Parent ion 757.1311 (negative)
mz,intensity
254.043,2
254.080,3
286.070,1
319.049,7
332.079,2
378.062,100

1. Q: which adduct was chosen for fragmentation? [2M-H]-
2. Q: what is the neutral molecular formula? C15H16F3NO5S
3. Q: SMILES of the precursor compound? COC(=O)C1(NC(=O)c2ccc(C(F)(F)F)cc2)CCS(=O)(=O)CC1
4. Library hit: methyl 1,1-dioxo-4-[4-(trifluoromethyl)benzamido]-1lambda6-thiane-4-carboxylate
5. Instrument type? Bruker timsTOF Pro 2
6. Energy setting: stepped 20/40/60 eV
7. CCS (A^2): 259.1
